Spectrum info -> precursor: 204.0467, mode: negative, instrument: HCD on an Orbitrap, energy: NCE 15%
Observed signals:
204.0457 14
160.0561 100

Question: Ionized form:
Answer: [M-H]-
Question: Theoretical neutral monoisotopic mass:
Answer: 205.0539
Question: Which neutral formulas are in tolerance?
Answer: C11H8FNO2 (+0.3 ppm), C6H11F4NS (-4.2 ppm), C6H9ClFN5 (+4.5 ppm)
Question: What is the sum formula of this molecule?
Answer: C11H8FNO2
Question: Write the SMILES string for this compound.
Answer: Cc1cc(C(=O)O)c2ccc(F)cc2n1
